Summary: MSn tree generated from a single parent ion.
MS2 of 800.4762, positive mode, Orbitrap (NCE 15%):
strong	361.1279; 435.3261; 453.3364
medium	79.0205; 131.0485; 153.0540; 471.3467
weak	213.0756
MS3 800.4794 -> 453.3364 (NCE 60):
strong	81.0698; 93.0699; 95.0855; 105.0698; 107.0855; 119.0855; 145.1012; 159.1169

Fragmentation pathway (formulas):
C41H70NO14+ -(C11H25NO11)-> C30H45O3+
Q: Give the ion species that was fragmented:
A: [M+NH4]+
Q: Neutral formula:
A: C41H66O14
Q: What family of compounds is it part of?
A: Steroidal glycosides
Q: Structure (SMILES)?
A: CC(=CCCC(C)C1CC(O)C2(C)C3CCC4C(C)(C)C(OC5OCC(O)C(O)C5OC5OC(CO)C(O)C(O)C5O)CCC45CC35CC(O)C12C)C(=O)O
